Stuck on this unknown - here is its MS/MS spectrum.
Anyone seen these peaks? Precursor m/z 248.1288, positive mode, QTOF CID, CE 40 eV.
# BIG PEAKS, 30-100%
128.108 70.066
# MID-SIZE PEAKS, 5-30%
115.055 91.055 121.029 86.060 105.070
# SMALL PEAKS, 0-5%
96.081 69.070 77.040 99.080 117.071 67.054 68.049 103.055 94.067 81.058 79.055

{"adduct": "[M+H]+", "formula": "C14H17NO3", "smiles": "COC1CN(C(=O)c2ccccc2OC2CC2)C1"}
